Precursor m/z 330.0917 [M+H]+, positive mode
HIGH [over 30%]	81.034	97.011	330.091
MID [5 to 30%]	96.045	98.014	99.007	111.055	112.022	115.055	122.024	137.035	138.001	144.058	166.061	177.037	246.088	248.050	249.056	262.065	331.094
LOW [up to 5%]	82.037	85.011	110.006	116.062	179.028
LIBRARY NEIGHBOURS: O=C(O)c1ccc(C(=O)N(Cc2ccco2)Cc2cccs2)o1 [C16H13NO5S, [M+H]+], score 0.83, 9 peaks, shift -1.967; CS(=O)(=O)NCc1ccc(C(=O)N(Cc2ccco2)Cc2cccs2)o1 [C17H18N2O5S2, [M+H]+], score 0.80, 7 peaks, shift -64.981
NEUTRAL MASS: 329.0834
FORMULA: C16H15N3O3S
GROUPS: amide; furan; thiophene
SMILES: Cn1nc(C(=O)N(Cc2ccco2)Cc2cccs2)ccc1=O
NAME: N-[(furan-2-yl)methyl]-1-methyl-6-oxo-N-[(thiophen-2-yl)methyl]-1,6-dihydropyridazine-3-carboxamide
INSTRUMENT: Bruker timsTOF Pro 2
COLLISION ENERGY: 20/40/60 eV combined
CCS: 175.2
